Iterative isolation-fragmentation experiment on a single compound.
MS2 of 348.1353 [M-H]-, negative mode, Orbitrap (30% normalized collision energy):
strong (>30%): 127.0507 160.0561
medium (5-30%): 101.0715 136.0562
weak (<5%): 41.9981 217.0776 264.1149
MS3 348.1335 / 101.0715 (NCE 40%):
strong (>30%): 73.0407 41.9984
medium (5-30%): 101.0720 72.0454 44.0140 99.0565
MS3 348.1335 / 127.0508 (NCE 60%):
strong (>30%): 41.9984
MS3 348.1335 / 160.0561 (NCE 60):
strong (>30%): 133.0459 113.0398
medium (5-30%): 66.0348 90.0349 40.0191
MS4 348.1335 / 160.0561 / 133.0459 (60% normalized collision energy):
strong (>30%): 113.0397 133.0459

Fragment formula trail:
C15H18F4N3O2-, minus C11H9F4NO gives C4H9N2O-
C15H18F4N3O2-, minus C10H11F4N gives C5H7N2O2-
C15H18F4N3O2-, minus C5H11F3N2O2 gives C10H7FN-, minus CHN gives C9H6F-
What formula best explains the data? C15H19F4N3O2. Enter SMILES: CCNC(=O)CNC(=O)C(NCC(F)(F)F)c1ccc(F)cc1C.
